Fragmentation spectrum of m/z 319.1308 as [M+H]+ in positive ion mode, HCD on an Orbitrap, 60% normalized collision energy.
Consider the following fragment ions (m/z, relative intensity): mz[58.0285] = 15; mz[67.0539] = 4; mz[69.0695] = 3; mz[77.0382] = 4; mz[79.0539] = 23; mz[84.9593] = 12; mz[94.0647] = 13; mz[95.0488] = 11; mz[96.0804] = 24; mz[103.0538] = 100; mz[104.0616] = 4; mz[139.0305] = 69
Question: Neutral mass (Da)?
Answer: 318.1247
Question: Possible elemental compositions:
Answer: C13H25ClF2O2S (+1.1 ppm), C16H18F4O2 (-2.4 ppm), C11H24F2N2O2S2 (-3.8 ppm), C16H19ClN4O (-3.8 ppm); 32 CHNOPSFCl formulas within 5 ppm
Question: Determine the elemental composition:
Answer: C16H19ClN4O
Question: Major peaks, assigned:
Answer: 139.0305 C8H8Cl+, 103.0538 C8H7+, 96.0804 C6H10N+, 79.0539 C6H7+, 58.0285 C2H4NO+
Question: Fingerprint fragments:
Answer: 77.0382 = phenyl
Question: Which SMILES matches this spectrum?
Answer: CC(c1ccc(Cl)cc1)N(C)C(=O)C1CCc2n[nH]nc2C1
